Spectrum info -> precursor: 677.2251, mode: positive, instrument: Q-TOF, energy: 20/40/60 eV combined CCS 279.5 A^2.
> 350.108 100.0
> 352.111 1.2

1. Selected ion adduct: [2M+Na]+
2. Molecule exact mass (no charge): 327.1195
3. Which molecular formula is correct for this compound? C15H16F3N3O2
